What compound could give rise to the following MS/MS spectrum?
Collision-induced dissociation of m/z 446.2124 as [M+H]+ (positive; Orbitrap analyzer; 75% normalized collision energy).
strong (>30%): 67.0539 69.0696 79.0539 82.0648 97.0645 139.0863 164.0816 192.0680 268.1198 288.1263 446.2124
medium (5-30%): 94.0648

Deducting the [M+H]+ adduct from the precursor gives 446.2124 - 1.0073 = 445.2051 Da.
For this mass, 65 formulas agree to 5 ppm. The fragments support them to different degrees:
C20H32FN3O5S +1.0 ppm, 100%
C23H29ClFN5O +1.5 ppm, 100%
C21H25F2N7O2 +3.0 ppm, 100%
Tie-break: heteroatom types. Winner C21H25F2N7O2 (+3.0 ppm, RDBE 12); runner-up C20H32FN3O5S needs more element kinds.
Peak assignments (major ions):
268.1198 C14H14N5O+, loss of C7H12F2N2O
97.0645 C6H9O+, loss of C15H17F2N7O
94.0648 C6H8N+, loss of C15H18F2N6O2
82.0648 C5H8N+, loss of C16H18F2N6O2
79.0539 C6H7+, loss of C15H19F2N7O2
69.0696 C5H9+, loss of C16H17F2N7O2
67.0539 C5H7+, loss of C16H19F2N7O2
Answer: C21H25F2N7O2, Nc1cc(C(F)F)c(-c2nc(N3C4CCC3COC4)nc(N3C4CCC3COC4)n2)cn1
